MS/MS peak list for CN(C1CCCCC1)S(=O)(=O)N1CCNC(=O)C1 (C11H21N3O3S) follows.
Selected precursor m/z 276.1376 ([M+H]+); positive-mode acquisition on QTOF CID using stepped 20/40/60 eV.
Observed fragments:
- abundant [30-100%]: 73.0761 / 99.0559 / 101.0711 / 194.0595
- less abundant [5-30%]: 71.0601 / 72.0445 / 81.0700 / 83.0855 / 114.1285 / 135.0242 / 166.0652 / 195.0580
- low abundance [0-5%]: 79.0549 / 83.0603 / 196.0538 / 248.1402
